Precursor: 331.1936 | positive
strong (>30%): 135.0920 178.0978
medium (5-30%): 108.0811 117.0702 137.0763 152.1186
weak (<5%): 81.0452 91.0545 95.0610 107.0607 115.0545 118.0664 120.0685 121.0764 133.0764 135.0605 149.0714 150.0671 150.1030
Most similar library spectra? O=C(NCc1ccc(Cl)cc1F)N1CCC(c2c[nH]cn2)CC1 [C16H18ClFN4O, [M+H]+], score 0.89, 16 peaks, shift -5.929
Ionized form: [M+H]+
Possible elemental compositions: C18H23FN4O (+2.2 ppm), C8H24F2N10S (-3.3 ppm), C12H25F3N4O3 (-4.7 ppm), C13H29F2N2O3P (-6.2 ppm); 29 CHNOPSFCl formulas within 10 ppm
Which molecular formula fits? C18H23FN4O
Annotate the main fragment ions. 178.0978 C9H12N3O+; 137.0763 C9H10F+; 135.0920 C8H11N2+
Telltale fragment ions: 91.0545 = benzyl/tropylium
Unsaturation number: 9
Best-matching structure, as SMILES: Cc1ccc(C(C)NC(=O)N2CCC(c3c[nH]cn3)CC2)cc1F
Which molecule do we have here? N-[(1R)-1-(3-fluoro-4-methylphenyl)ethyl]-4-(1H-imidazol-4-yl)piperidine-1-carboxamide
Which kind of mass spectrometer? Bruker timsTOF Pro 2
CE: 40 eV
CCS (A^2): 173.3
